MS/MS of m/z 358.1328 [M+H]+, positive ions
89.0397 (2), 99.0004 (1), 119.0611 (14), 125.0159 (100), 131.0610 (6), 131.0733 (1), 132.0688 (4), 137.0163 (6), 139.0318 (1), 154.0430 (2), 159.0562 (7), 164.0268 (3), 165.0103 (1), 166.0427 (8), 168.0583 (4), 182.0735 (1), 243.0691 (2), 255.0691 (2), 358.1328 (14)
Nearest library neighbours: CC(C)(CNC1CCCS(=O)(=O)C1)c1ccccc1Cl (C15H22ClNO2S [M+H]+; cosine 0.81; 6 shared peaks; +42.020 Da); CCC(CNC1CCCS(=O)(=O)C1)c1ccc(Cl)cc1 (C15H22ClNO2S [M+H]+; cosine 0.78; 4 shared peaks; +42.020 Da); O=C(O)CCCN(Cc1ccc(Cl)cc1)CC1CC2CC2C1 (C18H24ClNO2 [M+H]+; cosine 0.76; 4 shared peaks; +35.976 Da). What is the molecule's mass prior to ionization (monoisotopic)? 357.1244. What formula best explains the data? C19H20ClN3O2. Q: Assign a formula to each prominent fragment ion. 166.0427 C9H9ClN+, 159.0562 C9H7N2O+, 131.0610 C8H7N2+, 125.0159 C7H6Cl+, 119.0611 C7H7N2+. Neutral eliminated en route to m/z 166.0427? C10H12N2O2. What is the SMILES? O=C(Cn1cnc2ccccc21)N(CCCO)Cc1cccc(Cl)c1. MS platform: Bruker timsTOF Pro 2. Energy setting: 40 eV.
